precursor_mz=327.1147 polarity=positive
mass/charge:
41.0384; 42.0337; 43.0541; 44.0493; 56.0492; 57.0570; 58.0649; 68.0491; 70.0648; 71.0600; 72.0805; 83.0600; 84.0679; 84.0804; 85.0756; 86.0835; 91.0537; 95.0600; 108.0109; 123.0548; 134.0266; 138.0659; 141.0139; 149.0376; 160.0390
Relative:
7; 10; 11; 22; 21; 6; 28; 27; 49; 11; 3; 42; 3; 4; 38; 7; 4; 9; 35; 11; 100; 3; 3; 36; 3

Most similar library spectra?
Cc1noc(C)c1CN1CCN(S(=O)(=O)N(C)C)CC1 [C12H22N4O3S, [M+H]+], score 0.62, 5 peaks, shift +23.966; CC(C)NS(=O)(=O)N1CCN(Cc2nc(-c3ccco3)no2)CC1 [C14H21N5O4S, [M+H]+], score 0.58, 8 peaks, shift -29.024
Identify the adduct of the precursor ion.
[M+H]+
What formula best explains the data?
C10H22N4O4S2
Can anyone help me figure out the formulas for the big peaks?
149.0376 C4H9N2O2S+; 134.0266 C4H8NO2S+; 85.0756 C4H9N2+; 83.0600 C4H7N2+; 70.0648 C4H8N+
Canonical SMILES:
C1CN(S(=O)(=O)N2CCCC2)CCN1S(=O)(=O)N(C)C
Instrument:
Orbitrap ID-X
CE:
NCE 60%
